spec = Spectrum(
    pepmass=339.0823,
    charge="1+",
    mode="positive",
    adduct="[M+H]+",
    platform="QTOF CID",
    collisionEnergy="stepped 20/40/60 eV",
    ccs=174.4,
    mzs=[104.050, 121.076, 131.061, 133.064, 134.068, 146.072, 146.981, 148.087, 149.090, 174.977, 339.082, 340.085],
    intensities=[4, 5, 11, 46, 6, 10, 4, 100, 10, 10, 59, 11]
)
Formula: C15H13ClF2N4O
Fragments: 174.977 C7H2ClF2O+, 148.087 C8H10N3+, 146.981 C6H2ClF2+, 146.072 C8H8N3+, 131.061 C8H7N2+, 121.076 C7H9N2+, 104.050 C7H6N+
Smiles: C(=O)(c1ccc(F)c(Cl)c1F)N1CCCC1c1ccc(N)nn1
Name: 6-[1-(3-chloro-2,4-difluorobenzoyl)pyrrolidin-2-yl]pyridazin-3-amine
